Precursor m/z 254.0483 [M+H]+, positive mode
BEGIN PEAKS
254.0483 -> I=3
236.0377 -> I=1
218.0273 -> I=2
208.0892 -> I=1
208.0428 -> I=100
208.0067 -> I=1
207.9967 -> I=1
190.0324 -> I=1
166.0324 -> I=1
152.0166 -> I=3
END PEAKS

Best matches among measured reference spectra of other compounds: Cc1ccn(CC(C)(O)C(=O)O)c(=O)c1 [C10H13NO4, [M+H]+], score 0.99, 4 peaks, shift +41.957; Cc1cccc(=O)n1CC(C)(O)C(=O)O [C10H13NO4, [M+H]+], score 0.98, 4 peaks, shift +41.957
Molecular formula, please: C11H11NO4S
Neutral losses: CH2O2 (formic acid (or H2O + CO)) to 208.0428
SMILES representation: CC(O)(Cn1ccc2sccc2c1=O)C(=O)O
Instrument: Orbitrap ID-X
Energy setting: NCE 30
